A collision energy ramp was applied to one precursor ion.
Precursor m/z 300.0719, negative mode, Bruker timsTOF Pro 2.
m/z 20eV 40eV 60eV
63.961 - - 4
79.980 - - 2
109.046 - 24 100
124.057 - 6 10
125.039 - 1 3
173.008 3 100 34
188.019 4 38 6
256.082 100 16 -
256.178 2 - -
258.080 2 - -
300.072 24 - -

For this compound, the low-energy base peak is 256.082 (C12H15FNO2S-) and the high-energy base peak is 109.046 (C7H6F-).
1. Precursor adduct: [M-H]-
2. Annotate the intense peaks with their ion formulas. 256.082 C12H15FNO2S-, 188.019 C7H7FNO2S-, 173.008 C7H6FO2S-, 109.046 C7H6F-
3. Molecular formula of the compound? C13H16FNO4S
4. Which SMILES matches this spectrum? Cc1cc(S(=O)(=O)N2CCC(C)(C(=O)O)C2)ccc1F
